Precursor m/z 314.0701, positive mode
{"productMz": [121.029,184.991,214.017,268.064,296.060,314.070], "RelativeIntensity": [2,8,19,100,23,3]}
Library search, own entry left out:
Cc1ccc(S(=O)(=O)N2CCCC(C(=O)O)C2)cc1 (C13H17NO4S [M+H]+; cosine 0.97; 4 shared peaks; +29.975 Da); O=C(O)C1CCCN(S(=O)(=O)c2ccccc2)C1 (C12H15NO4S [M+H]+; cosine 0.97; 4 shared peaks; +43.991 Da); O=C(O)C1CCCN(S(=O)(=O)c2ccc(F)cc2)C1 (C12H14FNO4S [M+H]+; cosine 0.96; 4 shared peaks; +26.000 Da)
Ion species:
[M+H]+
Which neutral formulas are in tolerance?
C13H15NO6S (+2.6 ppm), C8H16ClF4N3OS (-3.4 ppm), C9H14F2N3O5P (-3.5 ppm), C10H13F2NO8 (+6.1 ppm), C13H13ClF5N (-9.1 ppm); 62 CHNOPSFCl formulas within 10 ppm
Based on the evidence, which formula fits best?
C13H15NO6S
Which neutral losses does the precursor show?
H2O (water) to 296.060; CH2O2 (formic acid (or H2O + CO)) to 268.064
Proposed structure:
O=C(O)C1CCCN(S(=O)(=O)c2cccc3c2OCO3)C1
What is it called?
1-(1,3-dioxaindane-4-sulfonyl)piperidine-3-carboxylic acid
Which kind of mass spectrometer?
Bruker timsTOF Pro 2
Collision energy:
20 eV
CCS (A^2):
160.6
